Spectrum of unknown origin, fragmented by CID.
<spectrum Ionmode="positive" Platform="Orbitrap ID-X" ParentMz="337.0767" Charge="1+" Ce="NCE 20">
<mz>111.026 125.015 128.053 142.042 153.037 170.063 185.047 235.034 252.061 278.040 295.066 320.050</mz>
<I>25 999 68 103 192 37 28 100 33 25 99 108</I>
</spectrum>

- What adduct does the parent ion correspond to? [M+H]+
- Candidate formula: C16H17ClN2O2S
- Putative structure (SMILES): CC(=O)c1ccc(CCNC(=O)NCc2ccc(Cl)cc2)s1
